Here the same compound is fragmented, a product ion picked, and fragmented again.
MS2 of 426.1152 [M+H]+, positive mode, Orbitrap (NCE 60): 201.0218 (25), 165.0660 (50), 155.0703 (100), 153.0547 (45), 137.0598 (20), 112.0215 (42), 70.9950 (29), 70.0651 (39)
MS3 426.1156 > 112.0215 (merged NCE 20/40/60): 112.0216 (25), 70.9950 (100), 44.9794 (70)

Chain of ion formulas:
C18H24N3O5S2+ -(C13H18N2O5S)-> C5H6NS+
1. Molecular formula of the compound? C18H23N3O5S2
2. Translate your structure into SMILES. COc1ccc(S(=O)(=O)N2CCCC2C(=O)NCc2csc(C)n2)cc1OC
3. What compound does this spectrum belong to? 1-[(3,4-DIMETHOXYPHENYL)SULFONYL]-N-[(2-METHYL-1,3-THIAZOL-4-YL)METHYL]PROLINAMIDE
